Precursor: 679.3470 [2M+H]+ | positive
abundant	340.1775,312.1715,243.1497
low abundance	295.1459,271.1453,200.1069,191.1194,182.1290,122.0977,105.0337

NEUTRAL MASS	339.1695
FORMULA	C18H21N5O2
RDBE	11
SMILES	O=C(c1ccccc1)N1CCC2(CCN(C(=O)c3c[nH]nn3)CC2)C1
INSTRUMENT	Bruker timsTOF Pro 2
COLLISION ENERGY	40 eV
CCS	255.0
